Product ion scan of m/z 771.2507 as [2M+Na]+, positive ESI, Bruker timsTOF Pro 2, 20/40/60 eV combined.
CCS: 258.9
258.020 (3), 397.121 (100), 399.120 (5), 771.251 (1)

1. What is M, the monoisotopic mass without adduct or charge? 374.1300
2. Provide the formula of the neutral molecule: C19H22N2O4S
